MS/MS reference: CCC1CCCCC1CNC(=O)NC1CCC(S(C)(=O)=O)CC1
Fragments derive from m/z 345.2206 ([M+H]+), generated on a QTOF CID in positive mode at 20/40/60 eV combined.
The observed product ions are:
MZ: 79.0544; 81.0007; 81.0701; 121.0289; 142.1595; 161.0637; 175.0762; 178.0904; 180.0875; 288.1598; 345.2211
intensity: 7; 15; 38; 14; 3; 5; 12; 100; 6; 5; 25
